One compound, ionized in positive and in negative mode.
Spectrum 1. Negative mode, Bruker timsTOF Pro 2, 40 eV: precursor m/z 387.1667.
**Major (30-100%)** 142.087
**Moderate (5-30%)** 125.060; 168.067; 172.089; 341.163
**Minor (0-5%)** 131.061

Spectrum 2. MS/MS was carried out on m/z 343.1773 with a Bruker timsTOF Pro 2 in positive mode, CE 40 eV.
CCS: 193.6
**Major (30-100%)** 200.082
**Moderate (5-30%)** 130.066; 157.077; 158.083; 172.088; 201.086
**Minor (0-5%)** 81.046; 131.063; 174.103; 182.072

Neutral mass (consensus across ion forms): 342.1685 from 387.1667 as [M+HCOO]-, 342.1700 from 343.1773 as [M+H]+
formula: C18H22N4O3
fragments: from the [M+HCOO]- precursor, 341.163 C18H21N4O3-; 172.089 C10H10N3-; 168.067 C8H10NO3-; 142.087 C7H12NO2-; 125.060 C7H9O2-
smiles: Cc1nn(-c2ccccc2)cc1NC(=O)NC1CCC(C(=O)O)CC1
